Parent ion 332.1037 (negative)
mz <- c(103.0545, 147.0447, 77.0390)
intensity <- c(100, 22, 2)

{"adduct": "[M-H]-", "neutral_mass": "333.1113", "candidate_formulas": "C10H25FN3O2PS2 (0.0 ppm), C19H15N3O3 (-1.1 ppm), C10H17FN7O3P (-1.4 ppm); 70 CHNOPSFCl formulas within 10 ppm", "formula": "C19H15N3O3", "fragments": "147.0447 C9H7O2-, 103.0545 C8H7-", "groups": "lactone; amide; benzene ring; pyrazole", "smiles": "O=C(CC1OC(=O)c2ccccc21)Nc1ccnn1-c1ccccc1", "instrument": "Bruker timsTOF Pro 2", "collision_energy": "40 eV", "ccs": "187.5"}
